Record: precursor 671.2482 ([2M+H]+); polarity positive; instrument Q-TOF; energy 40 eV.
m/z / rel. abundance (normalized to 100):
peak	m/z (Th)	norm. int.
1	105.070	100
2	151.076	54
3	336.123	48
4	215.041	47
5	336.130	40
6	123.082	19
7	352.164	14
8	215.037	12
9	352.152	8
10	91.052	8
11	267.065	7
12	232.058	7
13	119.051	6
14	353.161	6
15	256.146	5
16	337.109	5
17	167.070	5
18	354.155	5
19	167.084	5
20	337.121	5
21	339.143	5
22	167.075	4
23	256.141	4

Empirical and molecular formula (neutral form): C17H21NO4S
For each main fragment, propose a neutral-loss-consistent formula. 215.037 C9H11O4S+, 151.076 C9H11O2+, 105.070 C8H9+
Which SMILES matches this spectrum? O(C)c1cc(C)c(OC)cc1S(=O)(=O)NCCc1ccccc1
